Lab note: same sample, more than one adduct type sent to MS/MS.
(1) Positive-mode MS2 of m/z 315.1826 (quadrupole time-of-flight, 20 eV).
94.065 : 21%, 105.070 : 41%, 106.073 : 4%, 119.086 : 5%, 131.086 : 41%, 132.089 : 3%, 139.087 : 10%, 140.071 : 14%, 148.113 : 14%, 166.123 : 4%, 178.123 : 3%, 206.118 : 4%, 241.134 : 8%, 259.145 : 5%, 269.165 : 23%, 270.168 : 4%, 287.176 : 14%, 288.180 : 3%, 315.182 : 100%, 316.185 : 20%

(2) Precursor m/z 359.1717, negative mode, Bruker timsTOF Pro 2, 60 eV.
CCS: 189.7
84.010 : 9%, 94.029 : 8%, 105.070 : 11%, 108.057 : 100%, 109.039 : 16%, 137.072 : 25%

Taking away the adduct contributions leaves 314.1753 from 315.1826 as [M+H]+; 314.1735 from 359.1717 as [M+HCOO]-.
{"formula": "C17H22N4O2", "fragments": "from the [M+H]+ precursor, 166.123 C10H16NO+; 148.113 C10H14N+; 131.086 C10H11+; 119.086 C9H11+; 105.070 C8H9+", "smiles": "Cc1ccccc1CC(CO)NC(=O)Cn1cc(C2CC2)nn1"}
